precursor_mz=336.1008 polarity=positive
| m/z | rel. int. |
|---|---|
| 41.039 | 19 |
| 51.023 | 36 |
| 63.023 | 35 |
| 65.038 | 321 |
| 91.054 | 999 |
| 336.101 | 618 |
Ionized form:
[M+H]+
Formula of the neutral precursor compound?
C18H14ClN5
Candidate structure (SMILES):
Clc1ccc(-n2ncc3c(NCc4ccccc4)ncnc32)cc1
Which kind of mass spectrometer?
Orbitrap ID-X, MSn scans merged into one pseudo-MS2
CE:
stepped or merged NCE 20/40/45/60
